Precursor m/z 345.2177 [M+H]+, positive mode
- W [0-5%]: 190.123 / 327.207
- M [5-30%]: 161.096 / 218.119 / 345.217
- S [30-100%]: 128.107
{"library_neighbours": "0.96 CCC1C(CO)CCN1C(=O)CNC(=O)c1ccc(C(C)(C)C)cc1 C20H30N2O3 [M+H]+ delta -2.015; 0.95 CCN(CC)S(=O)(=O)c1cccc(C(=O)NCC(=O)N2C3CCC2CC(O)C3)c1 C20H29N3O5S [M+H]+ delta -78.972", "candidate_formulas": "C12H30ClFN6O2 (+0.4 ppm), C20H28N2O3 (+1.3 ppm), C18H30F2N2S (+1.9 ppm); 27 CHNOPSFCl formulas within 10 ppm", "formula": "C20H28N2O3", "rdbe": "8", "smiles": "CC(C)(C)c1ccc(C(=O)NCC(=O)N2CC3(CCOCC3)C2)cc1", "instrument": "Bruker timsTOF Pro 2", "collision_energy": "20 eV", "ccs": "198.3"}
